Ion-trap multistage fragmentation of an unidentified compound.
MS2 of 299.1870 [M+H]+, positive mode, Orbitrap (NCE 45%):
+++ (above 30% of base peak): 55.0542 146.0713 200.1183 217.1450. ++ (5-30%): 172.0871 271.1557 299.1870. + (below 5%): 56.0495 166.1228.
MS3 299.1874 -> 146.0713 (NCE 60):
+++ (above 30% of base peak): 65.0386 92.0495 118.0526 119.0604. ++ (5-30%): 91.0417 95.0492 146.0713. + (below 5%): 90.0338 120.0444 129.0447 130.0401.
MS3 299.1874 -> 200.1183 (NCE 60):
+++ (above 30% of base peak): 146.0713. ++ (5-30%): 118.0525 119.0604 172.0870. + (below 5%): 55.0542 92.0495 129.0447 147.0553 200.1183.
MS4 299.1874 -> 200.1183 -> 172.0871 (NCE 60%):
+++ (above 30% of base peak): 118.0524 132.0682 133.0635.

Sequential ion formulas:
C17H23N4O+ -(C9H15NO)-> C8H8N3+
C17H23N4O+ -(C5H9NO)-> C12H14N3+ -(C2H4)-> C10H10N3+
Which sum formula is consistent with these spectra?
C17H22N4O
Annotation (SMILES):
O=C(NC1CCN(c2nc3ccccc3[nH]2)CC1)C1CCC1
